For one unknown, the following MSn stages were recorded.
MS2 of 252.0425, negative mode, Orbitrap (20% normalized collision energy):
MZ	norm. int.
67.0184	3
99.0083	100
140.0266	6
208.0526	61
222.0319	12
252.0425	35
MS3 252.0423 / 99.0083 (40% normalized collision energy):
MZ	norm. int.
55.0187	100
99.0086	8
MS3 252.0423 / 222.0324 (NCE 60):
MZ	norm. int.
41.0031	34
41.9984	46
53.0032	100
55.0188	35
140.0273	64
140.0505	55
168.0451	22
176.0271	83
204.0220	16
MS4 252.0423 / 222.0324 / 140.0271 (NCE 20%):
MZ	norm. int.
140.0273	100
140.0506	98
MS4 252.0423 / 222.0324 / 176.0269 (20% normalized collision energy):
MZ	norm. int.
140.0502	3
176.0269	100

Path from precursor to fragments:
C12H11ClNO3-, minus C8H8ClN gives C4H3O3-
C12H11ClNO3-, minus CH2O gives C11H9ClNO2-, minus C4H2O2 gives C7H7ClN-
C12H11ClNO3-, minus CH2O gives C11H9ClNO2-, minus CH2O2 gives C10H7ClN-
Ion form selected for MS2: [M-H]-
Which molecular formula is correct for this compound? C12H12ClNO3
Molecular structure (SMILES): Cc1ccc(Cl)cc1N1CC(C(=O)O)CC1=O
